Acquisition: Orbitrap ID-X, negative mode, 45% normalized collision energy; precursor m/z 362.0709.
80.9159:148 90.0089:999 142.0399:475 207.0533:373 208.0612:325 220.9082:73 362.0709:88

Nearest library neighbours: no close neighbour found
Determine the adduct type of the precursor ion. [M-H]-
Composition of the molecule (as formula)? C18H13N5O2S
Inferred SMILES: Cc1ccccc1S(=O)(=O)Nc1nc2nc3ccccc3n2cc1C#N
Which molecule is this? N-(3-cyanopyrimido[1,2-a]benzimidazol-2-yl)-2-methylbenzenesulfonamide
